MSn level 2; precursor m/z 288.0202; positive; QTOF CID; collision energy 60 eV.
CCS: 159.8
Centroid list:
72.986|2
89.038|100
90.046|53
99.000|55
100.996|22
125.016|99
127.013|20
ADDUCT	[M+H]+
FORMULA	C10H10ClN3O3S
PRECURSOR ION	C10H11ClN3O3S+
RDBE	7
SMILES	Cc1ccc(S(=O)(=O)Nc2nonc2C)cc1Cl
